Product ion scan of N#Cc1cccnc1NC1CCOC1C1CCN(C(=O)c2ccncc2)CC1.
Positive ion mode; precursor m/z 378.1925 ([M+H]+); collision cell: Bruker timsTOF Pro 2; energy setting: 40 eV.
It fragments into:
(78.035, 0.156) [C5H4N+] (80.051, 0.119) [C5H6N+] (91.055, 0.148) [C7H7+] (93.071, 0.108) [C7H9+] (106.029, 1.000) [C6H4NO+] (107.086, 0.049) [C8H11+] (119.086, 0.172) [C9H11+] (120.056, 0.132) [C6H6N3+] (123.056, 0.043) [C6H7N2O+] (135.056, 0.105) [C7H7N2O+] (136.113, 0.035) [C9H14N+] (137.097, 0.079) [C9H13O+] (146.072, 0.850) [C8H8N3+] (158.072, 0.296) [C9H8N3+] (176.083, 0.052) [C9H10N3O+] (187.088, 0.108) [C11H11N2O+] (203.118, 0.112) [C12H15N2O+] (229.135, 0.035) [C14H17N2O+] (259.145, 0.074) [C15H19N2O2+] (378.193, 0.177) [C21H24N5O2+]
CCS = 195.7
